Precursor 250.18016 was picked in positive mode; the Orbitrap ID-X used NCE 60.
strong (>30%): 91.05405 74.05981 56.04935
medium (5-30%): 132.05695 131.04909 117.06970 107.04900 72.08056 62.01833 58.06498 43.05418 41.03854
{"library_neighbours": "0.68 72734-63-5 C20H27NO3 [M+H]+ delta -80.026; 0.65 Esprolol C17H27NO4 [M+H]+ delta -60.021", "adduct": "[M+H]+", "candidate_formulas": "C15H23NO2 (0.0 ppm), C8H23N7S (-2.7 ppm), C10H24ClN5 (+3.5 ppm), C12H24FNO3 (-4.6 ppm)", "formula": "C15H23NO2", "fragments": "107.04900 C7H7O+; 91.05405 C7H7+; 74.05981 C3H8NO+; 72.08056 C4H10N+; 56.04935 C3H6N+", "class": "Benzenoids > Phenol ethers", "groups": "alcohol; secondary amine; benzene ring", "smiles": "C=CCc1ccccc1OCC(O)CNC(C)C", "name": "Alprenolol"}
